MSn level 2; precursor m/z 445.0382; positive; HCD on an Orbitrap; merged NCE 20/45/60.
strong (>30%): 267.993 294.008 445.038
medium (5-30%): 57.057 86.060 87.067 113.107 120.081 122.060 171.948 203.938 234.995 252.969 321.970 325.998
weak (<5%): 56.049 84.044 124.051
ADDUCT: [M+H]+
FORMULA: C18H18Cl2N2O5S
FRAGMENTS: 294.008 C14H10Cl2NO2+; 87.067 C4H9NO+; 86.060 C4H8NO+
SMILES: COc1ccc(NC(=O)c2cc(S(=O)(=O)N3CCOCC3)c(Cl)cc2Cl)cc1
